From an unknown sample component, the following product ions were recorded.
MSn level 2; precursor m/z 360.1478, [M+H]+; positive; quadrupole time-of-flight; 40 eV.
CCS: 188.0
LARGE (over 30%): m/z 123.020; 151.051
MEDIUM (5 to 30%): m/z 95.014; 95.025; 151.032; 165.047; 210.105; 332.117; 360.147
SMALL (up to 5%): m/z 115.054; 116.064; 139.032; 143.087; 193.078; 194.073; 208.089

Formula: C19H22ClN3O2
Name: 6-[4-(3-chlorophenyl)-4-methylpiperidine-1-carbonyl]-2-ethyl-2,3-dihydropyridazin-3-one
Smiles: CCn1nc(C(=O)N2CCC(C)(c3cccc(Cl)c3)CC2)ccc1=O
